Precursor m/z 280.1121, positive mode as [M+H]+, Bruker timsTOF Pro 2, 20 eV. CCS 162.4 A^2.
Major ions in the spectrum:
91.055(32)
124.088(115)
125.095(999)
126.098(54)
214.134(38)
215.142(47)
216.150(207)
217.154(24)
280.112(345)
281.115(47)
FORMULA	C13H17N3O2S
SMILES	CCc1nnc(CS(=O)(=O)Cc2ccccc2)n1C
